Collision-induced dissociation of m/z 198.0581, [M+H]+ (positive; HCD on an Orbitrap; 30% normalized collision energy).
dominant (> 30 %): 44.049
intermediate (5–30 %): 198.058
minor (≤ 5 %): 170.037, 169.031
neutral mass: 197.0510
candidate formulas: C9H11NO2S (-1.1 ppm), C7H5F2N5 (-2.4 ppm), C4H12ClN5S (+3.2 ppm), C6H9F2NO4 (+4.4 ppm)
formula: C9H11NO2S
fragments: 44.049 C2H6N+
smiles: CN1CCc2cc(C(=O)O)sc2C1
